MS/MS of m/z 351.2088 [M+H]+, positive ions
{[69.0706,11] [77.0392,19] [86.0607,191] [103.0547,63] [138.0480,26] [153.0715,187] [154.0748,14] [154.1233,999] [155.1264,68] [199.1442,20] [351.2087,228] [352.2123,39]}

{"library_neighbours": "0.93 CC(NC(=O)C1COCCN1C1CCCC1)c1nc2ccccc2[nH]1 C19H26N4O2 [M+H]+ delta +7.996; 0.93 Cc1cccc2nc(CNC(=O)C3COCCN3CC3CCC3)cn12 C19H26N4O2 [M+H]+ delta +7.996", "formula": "C19H27FN2O3", "precursor_ion": "C19H28FN2O3+", "fragments": "154.1233 C9H16NO+, 153.0715 C9H10FO+, 103.0547 C8H7+, 86.0607 C4H8NO+", "name": "4-(cyclobutylmethyl)-N-[1-(2-fluoro-6-methoxyphenyl)ethyl]morpholine-3-carboxamide", "smiles": "COc1cccc(F)c1C(C)NC(=O)C1COCCN1CC1CCC1", "instrument": "Bruker timsTOF Pro 2", "collision_energy": "stepped 20/40/60 eV", "ccs": "184.8"}
